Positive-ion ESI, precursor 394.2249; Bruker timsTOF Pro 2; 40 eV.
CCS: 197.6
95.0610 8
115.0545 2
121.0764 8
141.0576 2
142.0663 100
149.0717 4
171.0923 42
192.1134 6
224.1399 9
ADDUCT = [M+H]+
CANDIDATE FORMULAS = C16H29F2N5O4 (-2.9 ppm), C22H27N5O2 (+2.9 ppm), C17H25F2N9 (-6.3 ppm); 46 CHNOPSFCl formulas within 10 ppm
FORMULA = C22H27N5O2
FRAGMENTS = 224.1399 C11H18N3O2+; 192.1134 C10H14N3O+; 171.0923 C11H11N2+; 149.0717 C8H9N2O+; 142.0663 C10H8N+; 121.0764 C7H9N2+; 95.0610 C5H7N2+
RDBE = 12
GROUPS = lactam, methoxy, secondary amine, benzene ring, pyridine, pyrazole
SMILES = COCCN1C(=O)CC(CNCc2ccc3ncccc3c2)C1c1cnn(C)c1
